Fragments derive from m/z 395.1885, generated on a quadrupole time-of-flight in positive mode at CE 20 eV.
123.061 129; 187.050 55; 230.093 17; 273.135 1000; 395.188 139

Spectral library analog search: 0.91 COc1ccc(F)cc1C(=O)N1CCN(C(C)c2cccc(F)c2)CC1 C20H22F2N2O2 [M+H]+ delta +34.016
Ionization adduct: [M+H]+
Formula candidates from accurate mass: C21H30O5S (-0.4 ppm), C22H23FN4O2 (+1.8 ppm), C12H21F3N10O2 (+2.8 ppm), C12H27ClN10OS (+8.5 ppm), C16H28F2N4O3S (-9.6 ppm); 98 CHNOPSFCl formulas within 10 ppm
Which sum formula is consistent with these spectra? C22H23FN4O2
Q: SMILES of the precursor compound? Cc1nnc(-c2cccc(C(=O)N3CCN(C(C)c4cccc(F)c4)CC3)c2)o1
